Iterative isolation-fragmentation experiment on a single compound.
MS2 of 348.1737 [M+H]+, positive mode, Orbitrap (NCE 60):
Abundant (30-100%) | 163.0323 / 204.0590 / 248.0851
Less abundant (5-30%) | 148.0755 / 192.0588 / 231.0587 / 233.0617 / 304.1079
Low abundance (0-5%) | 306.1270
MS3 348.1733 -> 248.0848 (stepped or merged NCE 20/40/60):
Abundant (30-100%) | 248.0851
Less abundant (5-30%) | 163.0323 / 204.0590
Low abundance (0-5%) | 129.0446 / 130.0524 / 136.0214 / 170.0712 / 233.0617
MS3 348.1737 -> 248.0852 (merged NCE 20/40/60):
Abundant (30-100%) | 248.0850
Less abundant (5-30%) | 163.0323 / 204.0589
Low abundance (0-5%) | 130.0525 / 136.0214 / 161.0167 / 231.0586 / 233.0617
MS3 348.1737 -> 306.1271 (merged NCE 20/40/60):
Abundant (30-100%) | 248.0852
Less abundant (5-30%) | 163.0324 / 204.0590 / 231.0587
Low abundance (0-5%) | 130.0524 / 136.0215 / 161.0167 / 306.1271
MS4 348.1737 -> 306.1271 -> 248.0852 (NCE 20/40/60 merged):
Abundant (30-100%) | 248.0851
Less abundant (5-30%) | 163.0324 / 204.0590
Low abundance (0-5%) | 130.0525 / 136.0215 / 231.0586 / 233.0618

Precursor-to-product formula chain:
C18H26N3O2S+ -(C6H12O)-> C12H14N3OS+
C18H26N3O2S+ -(C6H12O)-> C12H14N3OS+
C18H26N3O2S+ -(C3H6)-> C15H20N3O2S+ -(C3H6O)-> C12H14N3OS+
Q: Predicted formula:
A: C18H25N3O2S
Q: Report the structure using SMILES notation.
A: CC(C)Sc1nc(N2CCOCC2)c2c(c1C#N)CC(C)(C)OC2
